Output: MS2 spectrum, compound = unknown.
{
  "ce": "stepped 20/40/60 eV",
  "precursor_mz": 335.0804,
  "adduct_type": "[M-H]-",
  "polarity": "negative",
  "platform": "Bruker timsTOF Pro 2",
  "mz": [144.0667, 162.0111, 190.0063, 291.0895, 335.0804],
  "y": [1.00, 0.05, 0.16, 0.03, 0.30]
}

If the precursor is [M-H]-, then M = 335.0804 + 1.0073 = 336.0877 Da.
Formula: C16H17ClN2O4, 0.0 ppm, RDBE 9 (one of 98 candidates at 10 ppm).
Here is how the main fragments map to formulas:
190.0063 C10H5ClNO-, loss of C6H11NO3
162.0111 C9H5ClN-, loss of C7H11NO4
144.0667 C6H10NO3-, loss of C10H6ClNO
Explained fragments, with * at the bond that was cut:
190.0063 *C(=O)Cc1c[nH]c2ccc(Cl)cc12
162.0111 *Cc1c[nH]c2ccc(Cl)cc12
144.0667 *NC1(C(=O)O)CCOCC1
The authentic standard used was 4-[2-(5-chloro-1H-indol-3-yl)acetamido]oxane-4-carboxylic acid, C16H17ClN2O4, SMILES O=C(Cc1c[nH]c2ccc(Cl)cc12)NC1(C(=O)O)CCOCC1.
